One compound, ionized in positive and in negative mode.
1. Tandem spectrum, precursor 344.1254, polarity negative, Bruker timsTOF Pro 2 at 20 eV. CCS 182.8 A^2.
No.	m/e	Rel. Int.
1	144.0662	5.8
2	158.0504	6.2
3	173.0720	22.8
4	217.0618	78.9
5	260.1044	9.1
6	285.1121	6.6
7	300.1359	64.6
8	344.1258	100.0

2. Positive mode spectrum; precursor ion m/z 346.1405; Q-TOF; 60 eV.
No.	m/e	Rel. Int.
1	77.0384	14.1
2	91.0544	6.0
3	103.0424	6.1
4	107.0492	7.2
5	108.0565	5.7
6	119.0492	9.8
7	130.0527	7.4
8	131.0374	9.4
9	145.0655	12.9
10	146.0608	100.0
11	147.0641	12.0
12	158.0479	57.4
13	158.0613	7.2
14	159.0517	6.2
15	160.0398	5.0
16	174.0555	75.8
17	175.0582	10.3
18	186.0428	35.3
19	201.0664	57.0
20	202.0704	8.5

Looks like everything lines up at 345.1327 from 344.1254 as [M-H]-, 345.1332 from 346.1405 as [M+H]+ neutral.
Candidate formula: C17H19N3O5. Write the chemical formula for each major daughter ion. from the [M-H]- precursor, 300.1359 C16H18N3O3-; 260.1044 C13H14N3O3-; 173.0720 C10H9N2O-; 158.0504 C9H6N2O-; 144.0662 C6H10NO3-. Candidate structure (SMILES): COc1ccc(-c2n[nH]cc2C(=O)N2CCOC(CC(=O)O)C2)cc1.
